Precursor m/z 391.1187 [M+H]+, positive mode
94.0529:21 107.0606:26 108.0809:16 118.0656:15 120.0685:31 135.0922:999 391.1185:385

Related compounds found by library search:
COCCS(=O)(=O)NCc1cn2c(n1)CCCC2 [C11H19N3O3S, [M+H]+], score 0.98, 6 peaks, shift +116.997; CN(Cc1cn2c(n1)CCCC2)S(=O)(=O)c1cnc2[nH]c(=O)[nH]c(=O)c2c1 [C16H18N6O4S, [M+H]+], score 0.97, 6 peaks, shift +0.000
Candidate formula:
C16H18N6O4S
Write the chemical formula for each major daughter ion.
135.0922 C8H11N2+, 120.0685 C7H8N2+
SMILES:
Cn1c(=O)[nH]c(=O)c2cc(S(=O)(=O)NCc3cn4c(n3)CCCC4)cnc21
MS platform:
Bruker timsTOF Pro 2
Energy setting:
20/40/60 eV combined
Collision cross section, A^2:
191.9
